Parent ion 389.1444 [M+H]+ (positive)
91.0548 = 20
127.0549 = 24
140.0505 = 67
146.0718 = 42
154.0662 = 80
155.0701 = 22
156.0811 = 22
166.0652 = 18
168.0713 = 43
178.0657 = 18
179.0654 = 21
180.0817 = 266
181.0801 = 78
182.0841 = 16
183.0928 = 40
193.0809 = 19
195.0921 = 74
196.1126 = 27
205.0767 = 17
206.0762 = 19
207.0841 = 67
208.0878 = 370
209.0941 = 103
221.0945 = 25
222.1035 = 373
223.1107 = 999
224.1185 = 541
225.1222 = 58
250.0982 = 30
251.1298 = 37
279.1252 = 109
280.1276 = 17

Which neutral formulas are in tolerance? C13H20F4N4O5 (+0.4 ppm), C11H25N4O9P (+3.1 ppm), C22H20N4OS (+3.5 ppm), C18H26Cl2F4 (+6.1 ppm); 128 CHNOPSFCl formulas within 10 ppm. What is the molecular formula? C22H20N4OS. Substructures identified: amide, benzene ring, pyridine, thiophene, pyrazole. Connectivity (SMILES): Cc1nn(C)c2nc(-c3ccccc3)cc(C(=O)N3CCc4sccc4C3)c12. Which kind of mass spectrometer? Bruker timsTOF Pro 2. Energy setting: 60 eV. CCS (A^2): 195.9.
